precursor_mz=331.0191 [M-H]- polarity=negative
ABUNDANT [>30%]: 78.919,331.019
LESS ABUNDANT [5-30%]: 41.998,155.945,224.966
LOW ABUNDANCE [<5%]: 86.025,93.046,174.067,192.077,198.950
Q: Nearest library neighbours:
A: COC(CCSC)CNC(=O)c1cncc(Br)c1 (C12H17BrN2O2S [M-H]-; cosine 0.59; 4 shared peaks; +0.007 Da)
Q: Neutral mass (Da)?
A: 332.0273
Q: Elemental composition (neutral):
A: C14H13BrN4O
Q: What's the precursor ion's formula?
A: C14H12BrN4O-
Q: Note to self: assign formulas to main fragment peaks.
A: 224.966 C8H6BrN2O-; 155.945 C5H3BrN-; 78.919 Br-
Q: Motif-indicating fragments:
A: 78.919 = bromide; 41.998 = cyanate
Q: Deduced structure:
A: O=C(NC1CN(c2ccccn2)C1)c1cncc(Br)c1
Q: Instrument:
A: Orbitrap ID-X, MSn scans merged into one pseudo-MS2
Q: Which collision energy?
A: NCE 20/30/40/60 merged
